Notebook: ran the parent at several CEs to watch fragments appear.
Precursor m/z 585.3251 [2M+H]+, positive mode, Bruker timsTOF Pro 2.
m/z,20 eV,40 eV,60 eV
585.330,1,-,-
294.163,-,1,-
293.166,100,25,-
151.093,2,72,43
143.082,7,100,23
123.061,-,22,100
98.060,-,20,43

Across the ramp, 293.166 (C16H22FN2O2+) is the base peak at the low end and 123.061 (C8H8F+) at the high end.
formula: C16H21FN2O2
smiles: CCC(NC(=O)C1CCCC(=O)N1)c1ccc(C)c(F)c1
